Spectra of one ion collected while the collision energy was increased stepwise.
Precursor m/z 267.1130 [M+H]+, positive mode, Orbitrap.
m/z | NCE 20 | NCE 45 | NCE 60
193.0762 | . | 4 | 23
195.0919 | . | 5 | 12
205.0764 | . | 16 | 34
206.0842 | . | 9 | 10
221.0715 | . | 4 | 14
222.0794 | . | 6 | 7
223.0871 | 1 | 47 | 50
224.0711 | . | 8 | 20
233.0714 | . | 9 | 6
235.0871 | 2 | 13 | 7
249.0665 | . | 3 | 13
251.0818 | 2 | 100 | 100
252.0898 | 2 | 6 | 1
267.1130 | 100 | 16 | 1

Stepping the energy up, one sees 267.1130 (C16H15N2O2+) lose its lead to 251.0818 (C15H11N2O2+).
Fragments	251.0818 C15H11N2O2+, 235.0871 C15H11N2O+, 224.0711 C14H10NO2+, 223.0871 C14H11N2O+, 221.0715 C14H9N2O+, 205.0764 C14H9N2+, 195.0919 C13H11N2+, 193.0762 C13H9N2+
Formula	C16H14N2O2
Class	Benzenoids > Benzene and substituted derivatives
Smiles	COc1ccc(C=C(C#N)c2cccnc2)cc1OC
